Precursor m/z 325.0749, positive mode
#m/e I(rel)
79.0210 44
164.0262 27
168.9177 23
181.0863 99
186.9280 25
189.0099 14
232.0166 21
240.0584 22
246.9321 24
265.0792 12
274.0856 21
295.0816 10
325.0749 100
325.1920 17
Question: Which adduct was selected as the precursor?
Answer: [M+H]+
Question: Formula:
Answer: C18H13ClN2O2
Question: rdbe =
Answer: 13
Question: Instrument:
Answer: Orbitrap ID-X
Question: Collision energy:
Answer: 20% (normalized)
